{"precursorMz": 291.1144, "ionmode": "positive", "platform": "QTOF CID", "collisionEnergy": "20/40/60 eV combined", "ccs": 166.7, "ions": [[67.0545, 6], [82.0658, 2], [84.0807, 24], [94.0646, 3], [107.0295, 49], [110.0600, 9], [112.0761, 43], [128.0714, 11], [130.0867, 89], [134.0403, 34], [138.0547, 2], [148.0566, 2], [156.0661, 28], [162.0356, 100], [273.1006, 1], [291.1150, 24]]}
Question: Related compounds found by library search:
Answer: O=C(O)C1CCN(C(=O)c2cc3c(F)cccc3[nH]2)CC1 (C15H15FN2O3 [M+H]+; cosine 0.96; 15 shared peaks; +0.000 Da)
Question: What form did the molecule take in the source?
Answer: [M+H]+
Question: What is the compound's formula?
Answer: C15H15FN2O3
Question: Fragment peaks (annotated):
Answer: 162.0356 C9H5FNO+; 156.0661 C7H10NO3+; 134.0403 C8H5FN+; 130.0867 C6H12NO2+; 128.0714 C6H10NO2+; 112.0761 C6H10NO+; 110.0600 C6H8NO+; 84.0807 C5H10N+
Question: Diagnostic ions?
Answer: 84.0807 = tetrahydropyridinium (piperidine type)
Question: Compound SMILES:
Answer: c1(C(=O)N2CCC(C(=O)O)CC2)cc2cc(F)ccc2[nH]1
